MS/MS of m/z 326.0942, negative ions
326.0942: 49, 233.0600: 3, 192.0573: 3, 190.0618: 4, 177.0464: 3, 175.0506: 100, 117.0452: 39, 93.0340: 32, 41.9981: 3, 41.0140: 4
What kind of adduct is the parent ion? [M-H]-. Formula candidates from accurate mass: C15H16F3N3S (-0.7 ppm), C17H14FN3O3 (-1.4 ppm), C8H16F2N7O3P (-1.7 ppm), C15H14ClN7 (+4.8 ppm); 33 CHNOPSFCl formulas within 5 ppm. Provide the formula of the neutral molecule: C17H14FN3O3. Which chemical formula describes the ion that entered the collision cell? C17H13FN3O3-. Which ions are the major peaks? 190.0618 C9H8N3O2-; 93.0340 C6H5O-; 41.0140 CHN2-. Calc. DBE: 12. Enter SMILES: O=C(COc1ccccc1)Nc1nnc(Cc2ccc(F)cc2)o1. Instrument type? Orbitrap ID-X. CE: stepped or merged NCE 20/30/60.
